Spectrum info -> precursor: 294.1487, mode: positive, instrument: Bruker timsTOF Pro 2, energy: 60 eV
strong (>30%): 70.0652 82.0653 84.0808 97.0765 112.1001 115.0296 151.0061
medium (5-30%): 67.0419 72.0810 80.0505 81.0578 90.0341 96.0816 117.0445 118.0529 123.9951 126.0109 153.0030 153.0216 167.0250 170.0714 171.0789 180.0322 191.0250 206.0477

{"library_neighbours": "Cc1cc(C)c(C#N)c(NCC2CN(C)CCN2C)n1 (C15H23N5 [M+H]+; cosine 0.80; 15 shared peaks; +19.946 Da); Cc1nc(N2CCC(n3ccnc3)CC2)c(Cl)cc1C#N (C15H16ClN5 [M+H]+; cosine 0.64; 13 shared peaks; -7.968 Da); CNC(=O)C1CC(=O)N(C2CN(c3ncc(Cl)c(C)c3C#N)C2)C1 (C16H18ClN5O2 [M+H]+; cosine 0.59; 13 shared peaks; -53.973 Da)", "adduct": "[M+H]+", "formula": "C14H20ClN5", "smiles": "C(Nc1ncc(Cl)c(C)c1C#N)C1CN(C)CCN1C"}
